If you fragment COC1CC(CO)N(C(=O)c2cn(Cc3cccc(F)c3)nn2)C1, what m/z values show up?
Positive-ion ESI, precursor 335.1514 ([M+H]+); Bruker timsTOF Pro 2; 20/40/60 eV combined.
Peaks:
m/z 80.0496, intensità 58
m/z 82.0653, intensità 161
m/z 83.0293, intensità 99
m/z 100.0759, intensità 72
m/z 109.0451, intensità 999
m/z 114.0916, intensità 164
m/z 121.0451, intensità 61
m/z 132.1023, intensità 67
m/z 148.0563, intensità 40
m/z 167.0816, intensità 45
m/z 176.0512, intensità 163
m/z 178.0666, intensità 180
m/z 182.0814, intensità 91
m/z 198.1002, intensità 493
m/z 307.1455, intensità 57
m/z 317.1413, intensità 144
m/z 335.1517, intensità 231
